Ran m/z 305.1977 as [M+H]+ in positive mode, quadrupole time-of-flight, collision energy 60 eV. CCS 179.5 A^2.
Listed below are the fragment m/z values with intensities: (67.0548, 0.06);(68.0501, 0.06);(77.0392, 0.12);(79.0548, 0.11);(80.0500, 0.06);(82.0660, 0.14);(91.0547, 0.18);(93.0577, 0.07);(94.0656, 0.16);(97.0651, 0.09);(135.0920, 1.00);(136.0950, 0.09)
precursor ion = C16H25N4O2+
formula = C16H24N4O2
rdbe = 7
groups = amide; secondary amine; pyrrolidine; pyrazole
smiles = Cn1nc(CNC(=O)C23CNCC2CCOC3)cc1C1CC1
